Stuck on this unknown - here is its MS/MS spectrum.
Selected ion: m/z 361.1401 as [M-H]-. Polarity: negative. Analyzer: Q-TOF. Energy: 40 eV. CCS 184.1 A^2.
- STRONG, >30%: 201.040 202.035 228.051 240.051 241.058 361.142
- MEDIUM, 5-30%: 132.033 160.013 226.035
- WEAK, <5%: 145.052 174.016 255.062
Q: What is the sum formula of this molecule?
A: C17H17F3N6
Q: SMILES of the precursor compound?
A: CN1CCC(Nc2cc(C(F)(F)F)nc3ncnn23)C1c1ccccc1
